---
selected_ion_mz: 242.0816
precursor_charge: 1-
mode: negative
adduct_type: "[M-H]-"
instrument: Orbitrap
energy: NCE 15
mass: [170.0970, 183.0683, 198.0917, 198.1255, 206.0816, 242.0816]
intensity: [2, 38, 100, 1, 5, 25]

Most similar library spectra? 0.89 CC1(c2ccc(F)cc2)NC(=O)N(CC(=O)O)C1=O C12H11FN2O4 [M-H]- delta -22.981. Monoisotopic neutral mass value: 243.0895. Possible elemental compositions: C8H14N5O2P (+1.5 ppm), C9H13F4NO2 (+2.6 ppm), C14H13NO3 (-2.7 ppm); 8 CHNOPSFCl formulas within 5 ppm. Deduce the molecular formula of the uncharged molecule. C14H13NO3. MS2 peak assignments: 198.0917 C13H12NO-; 183.0683 C12H9NO-. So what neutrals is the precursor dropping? CO2 (carbon dioxide) to 198.0917. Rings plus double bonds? 9. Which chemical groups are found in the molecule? carboxylic acid; benzene ring; pyridine. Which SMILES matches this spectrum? Cc1cc(=O)n(-c2ccccc2)c(C)c1C(=O)O. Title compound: 2,4-dimethyl-6-oxo-1-phenyl-1,6-dihydropyridine-3-carboxylic acid.
